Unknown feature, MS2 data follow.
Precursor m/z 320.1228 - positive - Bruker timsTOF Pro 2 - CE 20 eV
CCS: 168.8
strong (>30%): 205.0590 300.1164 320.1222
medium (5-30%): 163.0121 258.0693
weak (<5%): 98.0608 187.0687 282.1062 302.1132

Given [M+H]+, one obtains M = 320.1228 - 1.0073 = 319.1155 Da.
50 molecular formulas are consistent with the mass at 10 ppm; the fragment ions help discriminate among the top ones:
C15H20ClF2NO2 +1.4 ppm, 100%
C14H20F2NO3P +2.0 ppm, 100%
C13H16F3N3O3 +3.6 ppm, 100%
C16H15F2N3O2 +7.2 ppm, 100%
Fragment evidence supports C13H16F3N3O3 and C16H15F2N3O2 equally; accepted formula C13H16F3N3O3 at +3.6 ppm with RDBE 6.
The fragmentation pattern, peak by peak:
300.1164 C13H16F2N3O3+, loss of hydrogen fluoride (FH)
258.0693 C10H10F2N3O3+, loss of C3H7F
205.0590 C8H8F3N2O+, loss of C5H9NO2
163.0121 C5H2F3N2O+, loss of C8H15NO2
The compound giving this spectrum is 1-[1-(propan-2-yl)-5-(trifluoromethyl)-1H-pyrazole-4-carbonyl]pyrrolidine-3-carboxylic acid, C13H16F3N3O3, SMILES c1nn(C(C)C)c(C(F)(F)F)c1C(=O)N1CCC(C(=O)O)C1.
